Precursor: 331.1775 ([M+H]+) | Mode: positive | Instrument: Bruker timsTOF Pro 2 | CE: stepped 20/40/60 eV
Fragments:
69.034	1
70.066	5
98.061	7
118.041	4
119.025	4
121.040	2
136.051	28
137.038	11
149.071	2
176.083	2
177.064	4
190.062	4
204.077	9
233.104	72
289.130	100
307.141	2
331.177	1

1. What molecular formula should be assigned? C17H22N4O3
2. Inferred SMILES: CCC(=O)N1CCC(c2nc(-c3ccnc(OC(C)C)c3)no2)C1
